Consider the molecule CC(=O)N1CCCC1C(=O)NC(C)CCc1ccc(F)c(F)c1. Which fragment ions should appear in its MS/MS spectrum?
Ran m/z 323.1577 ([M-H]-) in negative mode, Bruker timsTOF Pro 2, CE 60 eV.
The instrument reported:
{"MZ": [93.014,113.020,113.070,121.044,141.050], "i": [35,100,14,18,14]}
